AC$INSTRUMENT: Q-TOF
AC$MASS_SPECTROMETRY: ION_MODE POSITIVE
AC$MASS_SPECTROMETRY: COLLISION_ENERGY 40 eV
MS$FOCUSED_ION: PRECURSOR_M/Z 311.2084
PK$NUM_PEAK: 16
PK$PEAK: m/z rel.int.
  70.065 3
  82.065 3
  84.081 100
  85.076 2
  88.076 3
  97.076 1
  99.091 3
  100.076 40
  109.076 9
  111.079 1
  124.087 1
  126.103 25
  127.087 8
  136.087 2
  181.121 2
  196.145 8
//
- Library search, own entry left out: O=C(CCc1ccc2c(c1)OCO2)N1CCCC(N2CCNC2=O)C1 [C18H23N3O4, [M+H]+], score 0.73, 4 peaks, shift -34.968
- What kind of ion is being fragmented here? [M+H]+
- Candidate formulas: C15H26N4O3 (+2.0 ppm), C13H28F2N4S (+2.7 ppm), C9H27N8O2P (+5.4 ppm), C14H30O7 (+6.4 ppm), C15H29ClF2N2 (+7.7 ppm); 14 CHNOPSFCl formulas within 10 ppm
- From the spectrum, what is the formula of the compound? C15H26N4O3
- Assign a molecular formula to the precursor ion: C15H27N4O3+
- Which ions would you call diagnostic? 100.076 = methylene-morpholinium
- Notes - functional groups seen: amide; secondary amine; morpholine
- Elucidated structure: CC(C)c1nc(CNC(C(=O)N2CCOCC2)C(C)C)no1
